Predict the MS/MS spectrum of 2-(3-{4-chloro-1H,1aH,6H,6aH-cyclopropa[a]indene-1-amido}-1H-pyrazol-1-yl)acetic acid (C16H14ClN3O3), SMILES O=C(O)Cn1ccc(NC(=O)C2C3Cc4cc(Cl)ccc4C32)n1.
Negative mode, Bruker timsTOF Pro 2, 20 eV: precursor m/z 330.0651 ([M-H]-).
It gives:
-----
127.0551|0.05
161.0169|0.03
163.0318|0.85
189.0106|0.07
206.0378|0.18
284.0594|0.14
286.0748|0.59
330.0648|1.00
-----
CCS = 176.4
